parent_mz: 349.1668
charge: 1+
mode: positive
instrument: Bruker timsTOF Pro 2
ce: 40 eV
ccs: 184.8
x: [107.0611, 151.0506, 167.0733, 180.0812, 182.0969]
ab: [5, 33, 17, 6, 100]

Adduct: [M+H]+
MolecularFormula: C20H20N4O2
Resolved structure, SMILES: O=C(NC(Cc1ccccc1)c1ccccn1)c1cc2n(n1)CCCO2
